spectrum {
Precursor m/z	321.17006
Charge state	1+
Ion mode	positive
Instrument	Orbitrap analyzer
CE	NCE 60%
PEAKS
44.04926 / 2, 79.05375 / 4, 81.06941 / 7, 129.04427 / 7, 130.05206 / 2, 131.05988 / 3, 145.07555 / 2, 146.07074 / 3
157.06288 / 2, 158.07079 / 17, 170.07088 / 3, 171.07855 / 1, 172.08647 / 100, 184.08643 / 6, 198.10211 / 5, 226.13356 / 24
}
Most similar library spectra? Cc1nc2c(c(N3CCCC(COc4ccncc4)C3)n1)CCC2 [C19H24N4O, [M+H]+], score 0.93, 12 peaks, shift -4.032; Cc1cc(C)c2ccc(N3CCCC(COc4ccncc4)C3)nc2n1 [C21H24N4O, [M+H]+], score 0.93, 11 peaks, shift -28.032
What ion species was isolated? [M+H]+
Neutral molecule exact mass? 320.1637
Which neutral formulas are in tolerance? C11H21F5N4O (-2.4 ppm), C19H20N4O (-2.9 ppm), C13H25ClN4O3 (+4.0 ppm); 15 CHNOPSFCl formulas within 5 ppm
Predicted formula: C19H20N4O
What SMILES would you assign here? c1ccc2c(N3CCCC(COc4ccncc4)C3)ncnc2c1
